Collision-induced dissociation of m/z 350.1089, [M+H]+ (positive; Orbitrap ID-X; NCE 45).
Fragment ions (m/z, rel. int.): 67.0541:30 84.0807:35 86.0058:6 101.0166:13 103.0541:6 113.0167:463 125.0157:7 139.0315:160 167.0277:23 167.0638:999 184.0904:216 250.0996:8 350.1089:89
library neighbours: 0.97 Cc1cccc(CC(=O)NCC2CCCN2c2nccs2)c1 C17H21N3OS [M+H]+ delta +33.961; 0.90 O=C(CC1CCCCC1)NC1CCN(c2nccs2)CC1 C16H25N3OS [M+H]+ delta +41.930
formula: C17H20ClN3OS
smiles: O=C(CCc1cccc(Cl)c1)NCC1CCCN1c1nccs1
